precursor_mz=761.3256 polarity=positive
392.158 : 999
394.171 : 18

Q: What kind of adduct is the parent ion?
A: [2M+Na]+
Q: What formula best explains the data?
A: C20H23N3O4
Q: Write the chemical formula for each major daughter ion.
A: 392.158 C20H23N3NaO4+
Q: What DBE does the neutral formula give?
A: 11
Q: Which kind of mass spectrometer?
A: Bruker timsTOF Pro 2
Q: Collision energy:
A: 20 eV
Q: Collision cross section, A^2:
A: 268.4
